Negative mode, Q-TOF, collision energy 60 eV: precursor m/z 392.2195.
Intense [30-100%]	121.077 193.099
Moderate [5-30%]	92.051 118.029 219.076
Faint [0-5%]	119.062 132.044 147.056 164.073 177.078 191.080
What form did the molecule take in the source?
[M+HCOO]-
State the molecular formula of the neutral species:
C19H29N3O3
Report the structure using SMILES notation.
COCC(=O)Nc1cccc(CNC(=O)NCC2CCC(C)CC2)c1
Compound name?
2-methoxy-N-{3-[({[(4-methylcyclohexyl)methyl]carbamoyl}amino)methyl]phenyl}acetamide
